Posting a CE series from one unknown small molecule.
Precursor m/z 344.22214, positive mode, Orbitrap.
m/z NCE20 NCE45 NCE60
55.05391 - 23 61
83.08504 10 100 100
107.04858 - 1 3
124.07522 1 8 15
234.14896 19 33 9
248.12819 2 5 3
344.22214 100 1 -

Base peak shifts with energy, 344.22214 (C21H30NO3+) first, then 83.08504 (C6H11+) at the top of the ramp.
adduct	[M+H]+
fragments	234.14896 C14H20NO2+; 124.07522 C7H10NO+; 83.08504 C6H11+; 55.05391 C4H7+
formula	C21H29NO3
smiles	Cc1cc(OC(=O)C2CCCCC2)ccc1NC(=O)C1CCCCC1
name	4-[(cyclohexylcarbonyl)amino]-3-methylphenyl cyclohexanecarboxylate
